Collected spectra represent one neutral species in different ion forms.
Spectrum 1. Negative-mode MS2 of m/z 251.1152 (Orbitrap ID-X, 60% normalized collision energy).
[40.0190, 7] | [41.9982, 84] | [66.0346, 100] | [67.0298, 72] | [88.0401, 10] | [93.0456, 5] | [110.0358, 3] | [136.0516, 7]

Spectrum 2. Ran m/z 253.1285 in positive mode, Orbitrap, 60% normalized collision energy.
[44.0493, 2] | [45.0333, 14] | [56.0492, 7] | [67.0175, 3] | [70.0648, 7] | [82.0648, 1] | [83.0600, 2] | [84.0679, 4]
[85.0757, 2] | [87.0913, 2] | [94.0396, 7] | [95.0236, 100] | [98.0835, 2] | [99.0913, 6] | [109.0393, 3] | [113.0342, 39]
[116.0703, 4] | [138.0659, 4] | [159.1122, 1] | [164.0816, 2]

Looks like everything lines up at 252.1225 from 251.1152 as [M-H]-, 252.1212 from 253.1285 as [M+H]+ neutral.
What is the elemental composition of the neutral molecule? C11H16N4O3. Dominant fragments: from the [M+H]+ precursor, 95.0236 C4H3N2O+; 94.0396 C4H4N3+; 70.0648 C4H8N+; 56.0492 C3H6N+; 45.0333 C2H5O+. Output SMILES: COCC(=O)N1CCN(C(=O)c2ccn[nH]2)CC1.
